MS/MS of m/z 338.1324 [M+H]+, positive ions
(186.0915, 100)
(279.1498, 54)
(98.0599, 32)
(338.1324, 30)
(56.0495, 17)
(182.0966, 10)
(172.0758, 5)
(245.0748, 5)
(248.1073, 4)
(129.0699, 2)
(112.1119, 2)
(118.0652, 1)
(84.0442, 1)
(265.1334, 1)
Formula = C19H19N3OS
Fragments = 279.1498 C18H19N2O+, 186.0915 C12H12NO+, 172.0758 C11H10NO+, 98.0599 C5H8NO+, 56.0495 C3H6N+
Smiles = CC1=C(C(=O)Nc2ccccc2)C(c2ccccc2)NC(=S)N1C
Name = 1,6-dimethyl-N,4-diphenyl-2-thioxo-1,2,3,4-tetrahydropyrimidine-5-carboxamide
Instrument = Orbitrap ID-X
Collision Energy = NCE 20
